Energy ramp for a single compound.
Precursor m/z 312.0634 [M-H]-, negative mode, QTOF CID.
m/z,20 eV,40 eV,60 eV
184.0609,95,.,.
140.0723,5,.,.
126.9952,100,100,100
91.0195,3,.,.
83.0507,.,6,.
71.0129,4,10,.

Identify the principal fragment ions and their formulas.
184.0609 C8H10NO4-; 126.9952 C6H4ClO-
Assigned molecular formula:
C14H16ClNO5
Q: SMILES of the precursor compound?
O=C(O)C1COCCN1C(=O)CCOc1ccccc1Cl
